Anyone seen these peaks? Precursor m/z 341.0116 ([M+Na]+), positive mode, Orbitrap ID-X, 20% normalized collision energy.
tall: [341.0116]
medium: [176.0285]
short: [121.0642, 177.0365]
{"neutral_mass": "318.0230", "formula": "C15H11ClN2O2S", "rdbe": "11", "smiles": "o1cccc1C(C)=NNC(=O)c1sc2ccccc2c1Cl"}
